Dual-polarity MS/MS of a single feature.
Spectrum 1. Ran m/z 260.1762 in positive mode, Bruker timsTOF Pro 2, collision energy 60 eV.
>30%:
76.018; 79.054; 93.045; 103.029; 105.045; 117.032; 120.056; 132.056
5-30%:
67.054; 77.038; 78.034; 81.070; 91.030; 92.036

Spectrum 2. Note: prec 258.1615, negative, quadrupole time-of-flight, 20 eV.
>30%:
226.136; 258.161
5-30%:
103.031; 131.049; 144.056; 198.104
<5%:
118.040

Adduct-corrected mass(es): 259.1689 from 260.1762 as [M+H]+, 259.1688 from 258.1615 as [M-H]-.
What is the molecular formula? C15H21N3O
Annotated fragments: from the [M+H]+ precursor, 132.056 C7H6N3+; 105.045 C6H5N2+; 103.029 C6H3N2+; 93.045 C5H5N2+; 79.054 C6H7+
Structure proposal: COCCC1(CNc2ccc(C#N)nc2)CCCC1
